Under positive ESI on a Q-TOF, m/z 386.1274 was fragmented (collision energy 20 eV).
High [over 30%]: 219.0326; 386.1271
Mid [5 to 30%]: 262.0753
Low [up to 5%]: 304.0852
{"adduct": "[M+H]+", "formula": "C20H20ClN3O3", "fragments": "304.0852 C15H15ClN3O2+; 262.0753 C13H13ClN3O+; 219.0326 C11H8ClN2O+", "smiles": "Cc1ccc(C2COCCN2C(=O)c2cnn(-c3ccccc3Cl)c2C)o1", "name": "4-[1-(2-chlorophenyl)-5-methyl-1H-pyrazole-4-carbonyl]-3-(5-methylfuran-2-yl)morpholine"}
